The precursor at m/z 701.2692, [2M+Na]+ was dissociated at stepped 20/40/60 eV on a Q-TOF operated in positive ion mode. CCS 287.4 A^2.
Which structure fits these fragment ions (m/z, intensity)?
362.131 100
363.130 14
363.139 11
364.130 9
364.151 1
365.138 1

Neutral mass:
339.1405
Chemical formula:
C19H21N3OS
Calc. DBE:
11
